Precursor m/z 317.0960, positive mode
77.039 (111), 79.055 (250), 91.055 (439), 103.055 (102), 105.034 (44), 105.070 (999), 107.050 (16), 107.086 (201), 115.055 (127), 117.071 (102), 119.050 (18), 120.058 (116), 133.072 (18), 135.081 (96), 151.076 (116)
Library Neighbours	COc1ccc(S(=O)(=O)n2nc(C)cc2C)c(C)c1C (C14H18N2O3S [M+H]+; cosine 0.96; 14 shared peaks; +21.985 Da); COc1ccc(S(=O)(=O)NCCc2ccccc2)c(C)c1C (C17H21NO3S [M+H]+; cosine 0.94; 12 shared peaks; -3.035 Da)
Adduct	[M+H]+
Neutral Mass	316.0882
Candidate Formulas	C14H10F2N6O (+1.0 ppm), C10H15F3N2O6 (+1.6 ppm), C16H16N2O3S (+1.8 ppm), C12H16N2O8 (-6.1 ppm), C9H21N2O6PS (+9.3 ppm); 64 CHNOPSFCl formulas within 10 ppm
Formula	C16H16N2O3S
Diagnostic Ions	77.039 = phenyl
Smiles	COc1ccc(S(=O)(=O)n2cnc3ccccc32)c(C)c1C
Instrument	Bruker timsTOF Pro 2
Collision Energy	40 eV
Ccs	169.1
